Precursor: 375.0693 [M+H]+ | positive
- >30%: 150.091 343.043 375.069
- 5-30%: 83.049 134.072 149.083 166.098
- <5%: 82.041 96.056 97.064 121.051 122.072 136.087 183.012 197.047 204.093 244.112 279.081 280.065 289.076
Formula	C14H16ClFN4O3S
Precursor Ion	C14H17ClFN4O3S+
Fragments	343.043 C13H13ClFN4O2S+; 166.098 C8H12N3O+; 136.087 C7H10N3+
Name	3-chloro-2-fluoro-N-[2-(methoxymethyl)-5H,6H,7H,8H-[1,2,4]triazolo[1,5-a]pyridin-8-yl]benzene-1-sulfonamide
Smiles	COCc1nc2n(n1)CCCC2NS(=O)(=O)c1cccc(Cl)c1F
Instrument	Bruker timsTOF Pro 2
Collision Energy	stepped 20/40/60 eV
Ccs	179.7
